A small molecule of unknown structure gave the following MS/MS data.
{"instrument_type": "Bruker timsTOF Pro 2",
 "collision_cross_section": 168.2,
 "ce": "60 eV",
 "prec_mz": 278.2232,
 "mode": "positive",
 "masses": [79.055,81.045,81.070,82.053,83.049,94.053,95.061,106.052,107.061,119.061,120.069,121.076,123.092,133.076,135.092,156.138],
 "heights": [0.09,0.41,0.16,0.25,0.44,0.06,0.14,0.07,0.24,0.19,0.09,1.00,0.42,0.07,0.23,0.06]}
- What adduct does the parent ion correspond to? [M+H]+
- Exact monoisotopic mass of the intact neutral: 277.2154
- Write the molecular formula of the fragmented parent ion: C16H28N3O+
- Main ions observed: 123.092 C7H11N2+; 121.076 C7H9N2+; 83.049 C5H7O+
- Molecular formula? C16H27N3O
- Double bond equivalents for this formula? 5
- Elucidated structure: N(CC1CCc2nccn2C1)C(C)CC1CCOCC1
